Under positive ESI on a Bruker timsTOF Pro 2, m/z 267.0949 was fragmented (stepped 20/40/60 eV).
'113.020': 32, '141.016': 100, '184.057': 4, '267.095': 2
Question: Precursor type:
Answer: [M+H]+
Question: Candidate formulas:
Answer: C12H17ClF2O2 (-3.3 ppm), C13H12F2N2O2 (+3.5 ppm), C9H19N2O3PS (+8.4 ppm), C10H16F2N2O2S (-9.1 ppm); 25 CHNOPSFCl formulas within 10 ppm
Question: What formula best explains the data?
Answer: C13H12F2N2O2
Question: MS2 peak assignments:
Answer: 184.057 C9H8F2NO+; 141.016 C7H3F2O+; 113.020 C6H3F2+
Question: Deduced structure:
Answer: C(c1cc(C)on1)N(C)C(=O)c1cc(F)ccc1F
